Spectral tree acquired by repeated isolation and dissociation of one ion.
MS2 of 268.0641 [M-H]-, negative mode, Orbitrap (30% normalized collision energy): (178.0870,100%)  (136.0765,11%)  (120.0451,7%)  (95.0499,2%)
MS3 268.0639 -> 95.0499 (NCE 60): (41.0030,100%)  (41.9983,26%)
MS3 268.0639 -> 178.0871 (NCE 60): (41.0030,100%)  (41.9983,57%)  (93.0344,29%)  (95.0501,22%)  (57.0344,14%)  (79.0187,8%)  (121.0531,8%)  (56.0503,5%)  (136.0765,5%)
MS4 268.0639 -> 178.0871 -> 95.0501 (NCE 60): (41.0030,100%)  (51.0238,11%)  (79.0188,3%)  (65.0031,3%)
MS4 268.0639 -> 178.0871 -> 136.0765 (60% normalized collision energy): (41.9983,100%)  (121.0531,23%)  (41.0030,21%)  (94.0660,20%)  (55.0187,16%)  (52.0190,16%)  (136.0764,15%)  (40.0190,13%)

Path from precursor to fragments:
C12H14NO4S- -(C6H7NO3S)-> C6H7O-
C12H14NO4S- -(C2H2O2S)-> C10H12NO2- -(C4H5NO)-> C6H7O-
C12H14NO4S- -(C2H2O2S)-> C10H12NO2- -(C2H2O)-> C8H10NO-
So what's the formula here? C12H15NO4S. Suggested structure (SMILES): Cc1cc(C(=O)NC2(C(=O)O)CCSC2)c(C)o1.
